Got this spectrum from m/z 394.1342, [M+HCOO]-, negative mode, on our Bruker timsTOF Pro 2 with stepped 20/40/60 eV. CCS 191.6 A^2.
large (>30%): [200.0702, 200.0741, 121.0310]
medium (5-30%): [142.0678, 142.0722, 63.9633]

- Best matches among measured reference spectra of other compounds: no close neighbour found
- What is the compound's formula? C18H23NO4S
- Major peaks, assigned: 200.0702 C12H10NO2-; 63.9633 O2S-
- Which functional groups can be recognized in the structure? amide; sulfone; benzene ring
- Deduced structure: CC(C)(C)S(=O)(=O)CCNC(=O)COc1ccc2ccccc2c1
- Name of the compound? N-[2-(2-methylpropane-2-sulfonyl)ethyl]-2-(naphthalen-2-yloxy)acetamide
